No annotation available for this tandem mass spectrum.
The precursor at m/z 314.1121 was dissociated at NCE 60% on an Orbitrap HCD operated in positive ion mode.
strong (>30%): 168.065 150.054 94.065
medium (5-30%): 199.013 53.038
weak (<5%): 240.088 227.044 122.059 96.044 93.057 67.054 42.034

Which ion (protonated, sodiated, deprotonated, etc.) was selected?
[M+H]+
Identify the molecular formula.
C16H15N3O4
Putative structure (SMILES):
Cc1cc(C)c(C(=O)Nc2ccc3c(c2)NC(=O)CO3)c(=O)[nH]1
